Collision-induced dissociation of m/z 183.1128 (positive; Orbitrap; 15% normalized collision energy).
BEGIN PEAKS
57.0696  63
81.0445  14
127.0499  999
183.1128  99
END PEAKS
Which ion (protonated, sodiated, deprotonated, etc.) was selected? [M+H]+
Formula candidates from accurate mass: C9H14N2O2 (0.0 ppm), C4H15ClN6 (+4.7 ppm)
Molecular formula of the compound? C9H14N2O2
Are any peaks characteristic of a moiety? 57.0696 = butyl cation
SMILES: CC(C)(C)n1cc(CC(=O)O)cn1
